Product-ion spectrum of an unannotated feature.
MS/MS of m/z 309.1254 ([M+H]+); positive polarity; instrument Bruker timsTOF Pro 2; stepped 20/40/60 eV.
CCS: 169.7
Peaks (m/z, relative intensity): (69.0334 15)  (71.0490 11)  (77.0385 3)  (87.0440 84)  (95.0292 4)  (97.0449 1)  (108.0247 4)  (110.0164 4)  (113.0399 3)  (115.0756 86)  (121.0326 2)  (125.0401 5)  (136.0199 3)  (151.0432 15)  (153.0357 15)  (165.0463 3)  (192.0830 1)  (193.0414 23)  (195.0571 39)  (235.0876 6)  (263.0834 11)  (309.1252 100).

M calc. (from [M+H]+): 309.1254 - 1.0073 = 308.1181 Da
formula_candidates=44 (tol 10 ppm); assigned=C15H17FN2O4; error=+2.9 ppm; rdbe=8
Taking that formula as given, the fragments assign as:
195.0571 C9H8FN2O2+, loss of C6H10O2
193.0414 C9H6FN2O2+, loss of C6H12O2
115.0756 C6H11O2+, loss of C9H7FN2O2
87.0440 C4H7O2+, loss of C11H11FN2O2
69.0334 C4H5O+, loss of C11H13FN2O3
Fragmentation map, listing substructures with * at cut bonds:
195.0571 *c1nnc(-c2cccc(OC)c2F)o1
193.0414 *c1nnc(-c2cccc(OC)c2F)o1
115.0756 *C1(OCC)CCOC1
87.0440 *OC1(*)CCOC1
Name: 2-(3-ethoxyoxolan-3-yl)-5-(2-fluoro-3-methoxyphenyl)-1,3,4-oxadiazole; Formula: C15H17FN2O4; SMILES: CCOC1(c2nnc(-c3cccc(OC)c3F)o2)CCOC1
